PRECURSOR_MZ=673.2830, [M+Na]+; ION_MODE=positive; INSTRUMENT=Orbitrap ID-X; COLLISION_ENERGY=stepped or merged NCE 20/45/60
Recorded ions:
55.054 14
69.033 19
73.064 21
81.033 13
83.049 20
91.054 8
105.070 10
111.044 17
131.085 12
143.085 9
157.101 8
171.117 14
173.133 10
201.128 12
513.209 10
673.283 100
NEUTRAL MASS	650.2938
FRAGMENTS	171.117 C13H15+, 131.085 C10H11+, 111.044 C6H7O2+, 83.049 C5H7O+, 81.033 C5H5O+, 73.064 C4H9O+, 69.033 C4H5O+, 55.054 C4H7+
FORMULA	C33H46O13
RDBE	11
GROUPS	ester, epoxide
SMILES	CCC(C)(OC(C)=O)C(=O)OC1C(OC(C)=O)CC2C(C)(C3CC4C=COC4O3)C(C)CC(OC(C)=O)C2(COC(C)=O)C12CO2
NAME	Clerodendrin b acetate
